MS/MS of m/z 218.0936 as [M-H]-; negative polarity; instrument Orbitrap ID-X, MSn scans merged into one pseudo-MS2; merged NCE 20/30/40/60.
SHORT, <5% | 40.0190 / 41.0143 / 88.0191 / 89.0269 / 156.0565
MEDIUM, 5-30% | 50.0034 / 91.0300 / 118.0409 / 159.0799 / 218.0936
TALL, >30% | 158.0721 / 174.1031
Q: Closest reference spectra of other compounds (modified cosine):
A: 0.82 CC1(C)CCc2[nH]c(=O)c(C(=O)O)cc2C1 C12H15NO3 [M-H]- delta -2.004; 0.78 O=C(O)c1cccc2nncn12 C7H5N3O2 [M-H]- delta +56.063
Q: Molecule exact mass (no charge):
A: 219.1008
Q: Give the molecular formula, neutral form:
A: C11H13N3O2
Q: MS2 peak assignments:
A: 174.1031 C10H12N3-, 158.0721 C9H8N3-, 118.0409 C6H4N3-
Q: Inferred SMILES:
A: C(C)(C)(C)c1nnc2ccc(C(=O)O)cn12
